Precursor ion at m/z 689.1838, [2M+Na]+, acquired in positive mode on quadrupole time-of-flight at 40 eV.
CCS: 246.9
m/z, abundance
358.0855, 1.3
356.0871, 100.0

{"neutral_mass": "333.0970", "formula": "C16H19N3OS2"}
